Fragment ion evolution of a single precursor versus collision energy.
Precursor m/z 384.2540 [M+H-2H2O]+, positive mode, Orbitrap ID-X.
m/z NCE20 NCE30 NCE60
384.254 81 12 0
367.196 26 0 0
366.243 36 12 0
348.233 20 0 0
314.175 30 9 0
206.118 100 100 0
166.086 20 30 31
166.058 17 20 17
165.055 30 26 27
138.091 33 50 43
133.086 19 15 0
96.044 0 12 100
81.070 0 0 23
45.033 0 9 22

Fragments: 366.243 C24H32NO2+, 348.233 C24H30NO+, 314.175 C19H24NO3+, 96.044 C5H6NO+, 81.070 C6H9+
Formula: C24H37NO5
Np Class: Alkaloids; Pseudoalkaloids
Smiles: CC1=CC2C=C(C)C(C)C3C(CC(C)C)NC(=O)C23C(=O)CC(O)C(O)C(O)CC1
Reported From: Aspergillus flavipes, Ericameria laricifolia
